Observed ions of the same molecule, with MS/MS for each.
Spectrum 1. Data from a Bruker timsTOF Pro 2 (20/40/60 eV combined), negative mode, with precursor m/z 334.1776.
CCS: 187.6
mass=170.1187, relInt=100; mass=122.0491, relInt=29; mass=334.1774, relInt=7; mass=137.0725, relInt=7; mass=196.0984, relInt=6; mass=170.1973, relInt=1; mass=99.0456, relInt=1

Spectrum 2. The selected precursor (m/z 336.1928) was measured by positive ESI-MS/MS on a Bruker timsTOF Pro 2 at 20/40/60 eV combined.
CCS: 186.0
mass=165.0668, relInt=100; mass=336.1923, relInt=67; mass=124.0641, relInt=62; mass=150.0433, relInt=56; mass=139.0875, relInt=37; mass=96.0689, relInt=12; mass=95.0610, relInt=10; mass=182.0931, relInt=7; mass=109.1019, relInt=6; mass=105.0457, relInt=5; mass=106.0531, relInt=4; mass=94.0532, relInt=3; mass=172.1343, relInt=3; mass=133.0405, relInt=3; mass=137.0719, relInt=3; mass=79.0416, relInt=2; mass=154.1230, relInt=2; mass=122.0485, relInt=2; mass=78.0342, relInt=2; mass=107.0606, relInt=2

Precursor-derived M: 335.1849 from 334.1776 as [M-H]-; 335.1855 from 336.1928 as [M+H]+.
1. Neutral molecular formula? C17H25N3O4
2. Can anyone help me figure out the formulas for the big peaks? from the [M+H]+ precursor, 165.0668 C8H9N2O2+, 150.0433 C7H6N2O2+, 139.0875 C7H11N2O+, 124.0641 C6H8N2O+, 96.0689 C5H8N2+
3. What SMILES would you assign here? COc1ncc(C)cc1NC(=O)NC(C)C1CC(C(=O)O)C1(C)C
